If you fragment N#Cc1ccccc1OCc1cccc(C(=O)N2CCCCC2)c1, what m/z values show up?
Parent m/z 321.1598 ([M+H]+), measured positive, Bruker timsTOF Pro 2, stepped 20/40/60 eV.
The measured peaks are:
- +++ (>30%): 118.042 / 203.131 / 236.072 / 321.161
- ++ (5-30%): 89.039 / 90.047 / 202.124
- + (<5%): 208.076
CCS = 173.2
